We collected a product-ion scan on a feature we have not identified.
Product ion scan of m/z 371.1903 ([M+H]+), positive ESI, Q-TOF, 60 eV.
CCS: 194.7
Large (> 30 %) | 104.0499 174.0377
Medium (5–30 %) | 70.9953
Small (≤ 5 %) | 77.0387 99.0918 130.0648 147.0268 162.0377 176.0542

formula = C20H26N4OS
smiles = O=C(NC1CCCC1)N1CCN(Cc2csc(-c3ccccc3)n2)CC1
name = N-cyclopentyl-4-[(2-phenyl-1,3-thiazol-4-yl)methyl]piperazine-1-carboxamide
